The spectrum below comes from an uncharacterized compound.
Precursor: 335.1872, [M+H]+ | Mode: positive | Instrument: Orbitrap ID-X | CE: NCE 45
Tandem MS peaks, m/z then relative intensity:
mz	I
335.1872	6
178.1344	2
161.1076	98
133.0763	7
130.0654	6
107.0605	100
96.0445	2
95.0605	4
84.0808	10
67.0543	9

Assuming [M+H]+, what neutral mass results? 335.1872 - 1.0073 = 334.1799 Da.
17 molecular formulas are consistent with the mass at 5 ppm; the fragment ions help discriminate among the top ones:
C20H22N4O +1.7 ppm, 100%
C17H23FN4O2 -1.7 ppm, 100%
C18H27N2O2P -3.3 ppm, 99%
C19H27ClN2O -3.8 ppm, 99%
Candidate C20H22N4O preferred (+1.7 ppm, RDBE 12); candidates such as C17H23FN4O2 achieve the same coverage only with more heteroatom kinds.
Annotated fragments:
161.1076 C10H13N2+, loss of C10H10N2O
133.0763 C8H9N2+, loss of C12H14N2O
130.0654 C9H8N+, loss of C11H15N3O
107.0605 C6H7N2+, loss of C14H16N2O
95.0605 C5H7N2+, loss of C15H16N2O
84.0808 C5H10N+, loss of C15H13N3O
67.0543 C5H7+, loss of C15H16N4O
Pieces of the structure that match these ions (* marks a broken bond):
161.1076 *CC1CCCN1c1ccccn1
133.0763 *CCCN(*)c1ccccn1
130.0654 *CCc1ccc(C#N)cc1
107.0605 *CN(*)c1ccccn1
In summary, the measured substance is N#Cc1ccc(CCC(=O)NCC2CCCN2c2ccccn2)cc1, of composition C20H22N4O.
